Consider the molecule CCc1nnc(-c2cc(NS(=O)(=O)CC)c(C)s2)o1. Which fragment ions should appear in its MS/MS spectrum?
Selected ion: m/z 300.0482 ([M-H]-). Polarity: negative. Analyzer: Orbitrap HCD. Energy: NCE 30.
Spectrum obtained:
57.975 / 2
63.962 / 10
93.001 / 55
97.040 / 5
150.012 / 100
243.013 / 71
300.047 / 22
